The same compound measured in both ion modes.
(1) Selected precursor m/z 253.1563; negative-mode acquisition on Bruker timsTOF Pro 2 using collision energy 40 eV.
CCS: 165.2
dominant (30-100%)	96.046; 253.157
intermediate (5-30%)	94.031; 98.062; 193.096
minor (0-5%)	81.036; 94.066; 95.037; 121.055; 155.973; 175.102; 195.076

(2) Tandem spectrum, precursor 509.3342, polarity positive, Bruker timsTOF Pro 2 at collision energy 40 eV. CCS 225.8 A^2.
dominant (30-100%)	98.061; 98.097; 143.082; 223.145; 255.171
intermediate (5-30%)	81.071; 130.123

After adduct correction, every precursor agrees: 254.1636 from 253.1563 as [M-H]-; 254.1635 from 509.3342 as [2M+H]+.
FORMULA	C13H22N2O3
FRAGMENTS	from the [2M+H]+ precursor, 255.171 C13H23N2O3+; 223.145 C12H19N2O2+; 143.082 C6H11N2O2+; 98.097 C6H12N+; 98.061 C5H8NO+
SMILES	COCC1(CNC(=O)C2CCCC(=O)N2)CCC1
